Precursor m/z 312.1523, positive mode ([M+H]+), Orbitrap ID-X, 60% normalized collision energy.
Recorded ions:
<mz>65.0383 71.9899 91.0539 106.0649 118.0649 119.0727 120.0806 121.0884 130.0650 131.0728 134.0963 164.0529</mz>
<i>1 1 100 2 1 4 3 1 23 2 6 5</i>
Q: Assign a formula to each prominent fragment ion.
164.0529 C9H10NS+; 134.0963 C9H12N+; 130.0650 C9H8N+; 119.0727 C8H9N+; 91.0539 C7H7+
Which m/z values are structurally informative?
91.0539 = benzyl/tropylium
Formula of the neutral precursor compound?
C18H21N3S
Number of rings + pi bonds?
10
Annotated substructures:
tertiary amine; aniline nitrogen; benzene ring
Annotation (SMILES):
CCc1ccccc1N1CN(Cc2ccccc2)CNC1=S
